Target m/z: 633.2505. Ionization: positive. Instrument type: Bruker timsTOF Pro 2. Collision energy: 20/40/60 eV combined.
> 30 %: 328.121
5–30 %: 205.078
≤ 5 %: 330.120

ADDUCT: [2M+Na]+
FORMULA: C14H19N5OS
FRAGMENTS: 328.121 C14H19N5NaOS+; 205.078 C9H14N2NaS+
SMILES: Cc1nc2c(s1)CCCC2CNC(=O)Nc1cnn(C)c1
NAME: 1-(1-methyl-1H-pyrazol-4-yl)-3-[(2-methyl-4,5,6,7-tetrahydro-1,3-benzothiazol-4-yl)methyl]urea
